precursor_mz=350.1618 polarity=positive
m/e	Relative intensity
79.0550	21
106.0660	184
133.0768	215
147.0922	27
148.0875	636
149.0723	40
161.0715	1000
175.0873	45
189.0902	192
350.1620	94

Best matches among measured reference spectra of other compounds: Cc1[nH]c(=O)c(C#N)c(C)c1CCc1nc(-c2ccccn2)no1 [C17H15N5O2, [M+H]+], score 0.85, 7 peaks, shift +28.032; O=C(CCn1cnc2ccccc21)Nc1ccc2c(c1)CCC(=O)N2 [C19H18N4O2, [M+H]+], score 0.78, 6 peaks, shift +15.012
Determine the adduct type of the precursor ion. [M+H]+
Molecular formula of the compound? C19H19N5O2
Give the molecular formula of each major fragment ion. 175.0873 C10H11N2O+, 161.0715 C9H9N2O+, 148.0875 C8H10N3+, 133.0768 C8H9N2+, 106.0660 C7H8N+
Resolved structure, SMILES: Cc1ccc(-c2noc(CCc3c(C)[nH]c(=O)c(C#N)c3C)n2)nc1C
Which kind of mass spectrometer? Bruker timsTOF Pro 2
Which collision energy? 40 eV
Collision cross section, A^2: 171.7
